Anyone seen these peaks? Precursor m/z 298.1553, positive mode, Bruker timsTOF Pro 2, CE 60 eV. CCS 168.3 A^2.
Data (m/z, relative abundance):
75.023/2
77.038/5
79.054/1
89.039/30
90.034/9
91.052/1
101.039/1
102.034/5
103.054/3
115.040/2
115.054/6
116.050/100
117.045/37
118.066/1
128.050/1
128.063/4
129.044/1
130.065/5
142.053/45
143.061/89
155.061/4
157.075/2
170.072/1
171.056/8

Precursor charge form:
[M+H]+
What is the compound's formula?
C17H19N3O2
Q: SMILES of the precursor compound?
O=C(c1cccc(-n2cccn2)c1)N1CC(C2CCOC2)C1
